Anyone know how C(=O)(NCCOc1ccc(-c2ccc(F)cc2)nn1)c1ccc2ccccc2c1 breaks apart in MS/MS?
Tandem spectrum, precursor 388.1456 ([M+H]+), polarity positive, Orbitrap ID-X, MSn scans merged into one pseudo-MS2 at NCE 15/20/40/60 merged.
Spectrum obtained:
m/z                   relative abundance    Ion
-----------------------------------------------------------------
77.038                4                     C6H5+
95.049                3
126.046               2
127.054               7                     C10H7+
145.065               29
155.049               60                    C11H7O+
155.060               42                    C10H7N2+
198.091               100                   C13H12NO+
